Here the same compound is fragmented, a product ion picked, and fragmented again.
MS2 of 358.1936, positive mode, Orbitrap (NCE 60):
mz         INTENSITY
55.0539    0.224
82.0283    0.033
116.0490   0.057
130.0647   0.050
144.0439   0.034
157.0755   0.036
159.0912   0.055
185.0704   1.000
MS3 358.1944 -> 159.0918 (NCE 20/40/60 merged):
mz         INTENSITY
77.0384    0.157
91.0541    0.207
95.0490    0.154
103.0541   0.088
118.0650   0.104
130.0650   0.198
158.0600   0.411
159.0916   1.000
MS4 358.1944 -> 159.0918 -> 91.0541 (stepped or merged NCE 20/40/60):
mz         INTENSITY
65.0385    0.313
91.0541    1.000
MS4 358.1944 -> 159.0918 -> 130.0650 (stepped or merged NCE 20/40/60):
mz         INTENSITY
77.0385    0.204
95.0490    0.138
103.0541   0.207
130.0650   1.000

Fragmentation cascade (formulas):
C20H28N3OS+ -(C10H17NOS)-> C10H11N2+ -(CH3N)-> C9H8N+
{"adduct": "[M+H]+", "formula": "C20H27N3OS", "smiles": "Cc1cc(C(=O)NCCCSC2CCCCC2)n(-c2ccccc2)n1", "name": "N-[3-(CYCLOHEXYLSULFANYL)PROPYL]-3-METHYL-1-PHENYL-1H-PYRAZOLE-5-CARBOXAMIDE"}
